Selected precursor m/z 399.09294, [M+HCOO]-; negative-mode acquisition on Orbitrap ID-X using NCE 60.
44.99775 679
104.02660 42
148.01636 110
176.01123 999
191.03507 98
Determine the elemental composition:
C16H18O9
Give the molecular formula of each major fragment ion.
191.03507 C10H7O4-; 176.01123 C9H4O4-; 148.01636 C8H4O3-; 44.99775 CHO2-
What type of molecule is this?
Phenylpropanoids and polyketides > Coumarins and derivatives > Coumarin glycosides
Groups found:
alcohol; methoxy; glycoside; benzene ring
Proper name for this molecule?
Scopolin
Compound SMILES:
COc1cc2ccc(=O)oc2cc1OC1OC(CO)C(O)C(O)C1O
